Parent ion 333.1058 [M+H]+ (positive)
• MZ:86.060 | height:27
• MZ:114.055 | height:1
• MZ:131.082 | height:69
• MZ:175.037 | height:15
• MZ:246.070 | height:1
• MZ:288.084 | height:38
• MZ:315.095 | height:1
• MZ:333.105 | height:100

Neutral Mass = 332.0984
Formula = C14H15F3N2O4
Precursor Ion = C14H16F3N2O4+
Fragments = 288.084 C13H13F3NO3+; 131.082 C5H11N2O2+; 86.060 C4H8NO+
Neutral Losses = CH3NO (formamide (or NH3 + CO)) to 288.084
Smiles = C(C(=O)N1CCOC(C(N)=O)C1)c1ccc(OC(F)(F)F)cc1
Instrument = Bruker timsTOF Pro 2
Collision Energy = 20 eV
Ccs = 168.1
